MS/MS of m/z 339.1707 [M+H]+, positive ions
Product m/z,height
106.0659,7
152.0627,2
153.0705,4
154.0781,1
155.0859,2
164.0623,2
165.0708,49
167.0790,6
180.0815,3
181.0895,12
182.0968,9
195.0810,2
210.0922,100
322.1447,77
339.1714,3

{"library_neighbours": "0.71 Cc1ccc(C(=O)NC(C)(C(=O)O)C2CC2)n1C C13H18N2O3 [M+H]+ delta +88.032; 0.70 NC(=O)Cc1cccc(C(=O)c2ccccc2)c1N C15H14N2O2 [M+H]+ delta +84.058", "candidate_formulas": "C20H22N2O3 (+1.1 ppm), C17H23FN2O4 (-2.3 ppm), C13H27FN4OS2 (+7.1 ppm); 45 CHNOPSFCl formulas within 10 ppm", "formula": "C20H22N2O3", "fragments": "322.1447 C20H20NO3+; 210.0922 C14H12NO+; 165.0708 C13H9+", "groups": "carboxylic acid; amide; primary amine; benzene ring", "smiles": "NCc1ccc(-c2cccc(C(=O)NC3CCC(C(=O)O)C3)c2)cc1", "instrument": "Bruker timsTOF Pro 2", "collision_energy": "stepped 20/40/60 eV", "ccs": "189.4"}
